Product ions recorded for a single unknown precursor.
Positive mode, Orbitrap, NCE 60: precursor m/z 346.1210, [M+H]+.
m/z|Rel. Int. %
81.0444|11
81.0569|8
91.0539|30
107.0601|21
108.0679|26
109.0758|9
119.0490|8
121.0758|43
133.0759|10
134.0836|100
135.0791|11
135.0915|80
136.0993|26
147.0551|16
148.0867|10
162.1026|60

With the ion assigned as [M+H]+, the free molecule has mass 346.1210 - 1.0073 = 345.1137.
Taking C17H19N3O3S from the 37 candidates at 5 ppm (-2.9 ppm error, RDBE 10).
Annotated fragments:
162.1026 C9H12N3+, loss of C8H8O3S
135.0915 C8H11N2+, loss of C9H9NO3S
134.0836 C8H10N2+, loss of C9H10NO3S
121.0758 C7H9N2+, loss of C10H11NO3S
91.0539 C7H7+, loss of C10H13N3O3S
Candidate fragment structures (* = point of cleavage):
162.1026 *N1CCn2nc(C3CC3)cc2C1
The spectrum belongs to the C17H19N3O3S compound O=C(C)c1ccc(S(=O)(=O)N2CCn3nc(C4CC4)cc3C2)cc1.
